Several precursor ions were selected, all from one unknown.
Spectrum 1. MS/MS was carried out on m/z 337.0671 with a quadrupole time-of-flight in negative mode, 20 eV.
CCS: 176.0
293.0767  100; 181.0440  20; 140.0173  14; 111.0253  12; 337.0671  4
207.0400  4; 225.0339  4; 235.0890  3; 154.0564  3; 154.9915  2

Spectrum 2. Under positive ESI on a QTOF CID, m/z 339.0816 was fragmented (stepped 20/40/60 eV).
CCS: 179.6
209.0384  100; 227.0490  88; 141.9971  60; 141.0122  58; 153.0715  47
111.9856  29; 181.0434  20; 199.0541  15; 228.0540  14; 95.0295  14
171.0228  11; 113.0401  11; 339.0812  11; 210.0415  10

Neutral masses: 338.0744 from 337.0671 as [M-H]-, 338.0743 from 339.0816 as [M+H]+.
Question: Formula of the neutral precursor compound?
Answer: C15H15FN2O4S
Question: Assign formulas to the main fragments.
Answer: from the [M-H]- precursor, 293.0767 C14H14FN2O2S-; 225.0339 C9H9N2O3S-; 181.0440 C8H9N2OS-; 111.0253 C6H4FO-
Question: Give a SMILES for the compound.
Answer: c1(F)ccc(OC(C)(C)C(=O)NCc2nc(C(=O)O)cs2)cc1
Question: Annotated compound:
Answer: 2-{[2-(4-fluorophenoxy)-2-methylpropanamido]methyl}-1,3-thiazole-4-carboxylic acid
